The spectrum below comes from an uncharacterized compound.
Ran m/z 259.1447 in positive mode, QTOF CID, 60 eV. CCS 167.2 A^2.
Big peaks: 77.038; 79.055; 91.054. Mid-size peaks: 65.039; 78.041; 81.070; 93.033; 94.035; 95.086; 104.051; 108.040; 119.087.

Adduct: [M+H]+
Formula: C15H18N2O2
Smiles: Oc1ccc(-c2noc(CCC3CCCC3)n2)cc1
Name: 4-[5-(2-cyclopentylethyl)-1,2,4-oxadiazol-3-yl]phenol
